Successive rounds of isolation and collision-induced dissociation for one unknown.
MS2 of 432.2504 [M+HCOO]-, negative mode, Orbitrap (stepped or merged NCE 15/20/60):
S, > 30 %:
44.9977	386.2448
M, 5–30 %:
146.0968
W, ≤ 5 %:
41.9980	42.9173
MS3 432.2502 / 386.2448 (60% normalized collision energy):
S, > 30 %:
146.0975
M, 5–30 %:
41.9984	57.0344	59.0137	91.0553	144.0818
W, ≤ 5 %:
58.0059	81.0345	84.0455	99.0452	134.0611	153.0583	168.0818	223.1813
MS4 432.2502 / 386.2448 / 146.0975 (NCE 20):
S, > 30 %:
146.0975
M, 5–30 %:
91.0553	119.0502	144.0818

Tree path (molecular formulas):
C23H34N3O5-, minus CH2O2 gives C22H32N3O3-, minus C12H20N2O3 gives C10H12N-
Assigned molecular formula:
C22H33N3O3
Resolved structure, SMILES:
c1ccccc1CN1C(=O)COC(C)C1C(=O)NC1CC(C)(C)NC(C)(C)C1
